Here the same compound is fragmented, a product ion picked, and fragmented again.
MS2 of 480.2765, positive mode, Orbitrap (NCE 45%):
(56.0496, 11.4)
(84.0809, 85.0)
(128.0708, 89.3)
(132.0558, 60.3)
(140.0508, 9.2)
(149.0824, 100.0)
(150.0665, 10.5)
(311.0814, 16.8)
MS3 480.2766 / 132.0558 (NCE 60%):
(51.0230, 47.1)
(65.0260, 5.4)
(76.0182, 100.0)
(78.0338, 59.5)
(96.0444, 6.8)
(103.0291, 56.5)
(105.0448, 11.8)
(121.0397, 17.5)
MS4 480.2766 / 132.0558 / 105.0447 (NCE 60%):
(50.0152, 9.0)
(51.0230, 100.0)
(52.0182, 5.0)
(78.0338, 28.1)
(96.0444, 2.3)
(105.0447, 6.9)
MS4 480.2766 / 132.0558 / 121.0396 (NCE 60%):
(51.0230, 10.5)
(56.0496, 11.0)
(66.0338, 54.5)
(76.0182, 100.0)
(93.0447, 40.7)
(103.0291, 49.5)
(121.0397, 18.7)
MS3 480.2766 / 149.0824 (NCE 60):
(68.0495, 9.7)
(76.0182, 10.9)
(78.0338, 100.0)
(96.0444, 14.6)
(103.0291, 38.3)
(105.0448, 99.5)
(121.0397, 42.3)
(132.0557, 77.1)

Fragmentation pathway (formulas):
C27H35FN5O2+, minus C20H29FN2O2 gives C7H6N3+, minus CHN gives C6H5N2+
C27H35FN5O2+, minus C20H26FNO2 gives C7H9N4+
adduct	[M+H]+
formula	C27H34FN5O2
smiles	c12ncccc1[nH]c(CNC(=O)C1CCC3C4CCC5N(C)C(=O)C(F)=CC5(C)C4CCC13C)n2
